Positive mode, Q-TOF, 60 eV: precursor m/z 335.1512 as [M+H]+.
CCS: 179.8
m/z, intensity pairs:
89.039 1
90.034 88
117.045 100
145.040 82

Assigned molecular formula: C19H18N4O2. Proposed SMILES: CN(C(=O)c1cccc2cn[nH]c12)C1CCN(c2ccccc2)C1=O.
